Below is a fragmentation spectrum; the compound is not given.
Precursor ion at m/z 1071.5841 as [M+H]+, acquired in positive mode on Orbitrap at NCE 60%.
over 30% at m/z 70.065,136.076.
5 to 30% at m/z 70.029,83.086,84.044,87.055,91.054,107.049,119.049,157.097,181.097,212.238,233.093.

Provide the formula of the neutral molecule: C50H78N12O14. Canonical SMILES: CC(C)CCCCCCCCCCC1CC(=O)NC(CC(N)=O)C(=O)NC(Cc2ccc(O)cc2)C(=O)NC(CC(N)=O)C(=O)NC(CCC(N)=O)C(=O)N2CCCC2C(=O)NC(CC(N)=O)C(=O)NC(CO)C(=O)N1. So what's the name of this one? Iturin A6.
